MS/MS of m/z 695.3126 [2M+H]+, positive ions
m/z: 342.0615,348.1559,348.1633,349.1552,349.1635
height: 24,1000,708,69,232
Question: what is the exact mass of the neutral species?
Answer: 347.1533
Question: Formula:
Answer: C19H22FNO4
Question: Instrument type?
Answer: Bruker timsTOF Pro 2
Question: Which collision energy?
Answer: 20 eV
Question: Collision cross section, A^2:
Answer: 251.9
